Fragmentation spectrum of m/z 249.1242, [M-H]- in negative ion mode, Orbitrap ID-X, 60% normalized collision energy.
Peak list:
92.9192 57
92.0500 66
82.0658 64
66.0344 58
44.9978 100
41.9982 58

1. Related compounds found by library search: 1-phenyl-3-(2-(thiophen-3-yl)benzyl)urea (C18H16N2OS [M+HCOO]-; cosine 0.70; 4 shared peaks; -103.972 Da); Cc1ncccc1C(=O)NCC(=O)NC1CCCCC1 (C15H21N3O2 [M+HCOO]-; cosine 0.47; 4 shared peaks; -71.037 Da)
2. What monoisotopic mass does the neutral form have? 250.1317
3. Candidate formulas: C11H20F2N2S (-0.2 ppm), C13H18N2O3 (-1.1 ppm), C8H19ClN6O (+2.4 ppm), C7H19N6O2P (+3.1 ppm)
4. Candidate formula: C13H18N2O3
5. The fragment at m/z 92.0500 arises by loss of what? C7H11NO3
6. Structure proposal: Cc1cccnc1C(=O)NC(CC(C)C)C(=O)O
